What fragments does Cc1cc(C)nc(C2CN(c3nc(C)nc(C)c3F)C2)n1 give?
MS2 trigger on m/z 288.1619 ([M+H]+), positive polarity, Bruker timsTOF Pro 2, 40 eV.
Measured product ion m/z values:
113.052 9
132.069 4
135.093 10
147.093 11
154.078 100
Ion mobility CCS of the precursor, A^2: 172.6
